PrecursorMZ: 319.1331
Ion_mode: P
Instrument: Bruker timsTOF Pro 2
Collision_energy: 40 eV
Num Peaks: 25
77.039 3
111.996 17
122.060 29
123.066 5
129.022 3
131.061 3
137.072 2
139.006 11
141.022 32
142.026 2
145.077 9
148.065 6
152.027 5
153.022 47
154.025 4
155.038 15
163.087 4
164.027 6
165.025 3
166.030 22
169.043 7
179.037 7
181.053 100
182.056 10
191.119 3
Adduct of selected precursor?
[M+H]+
Calculate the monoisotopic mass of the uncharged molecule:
318.1247
The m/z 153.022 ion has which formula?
C7H6ClN2+
Identify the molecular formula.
C16H19ClN4O
Total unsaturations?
9
Elucidated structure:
c1(CNC2CCN(c3ncccc3Cl)C2)cccc(OC)n1
